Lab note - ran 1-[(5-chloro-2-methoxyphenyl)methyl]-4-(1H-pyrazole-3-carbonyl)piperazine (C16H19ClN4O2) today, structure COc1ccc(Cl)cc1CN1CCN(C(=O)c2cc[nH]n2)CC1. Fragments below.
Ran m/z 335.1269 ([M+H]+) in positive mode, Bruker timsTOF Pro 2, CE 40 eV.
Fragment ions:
# Product m/z,height,Ion
89.039,55,C7H5+
91.055,82,C7H7+
125.016,999,C7H6Cl+
127.032,166,C7H8Cl+
153.022,52,
155.026,884,C8H8ClO+
Ion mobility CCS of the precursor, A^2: 179.7
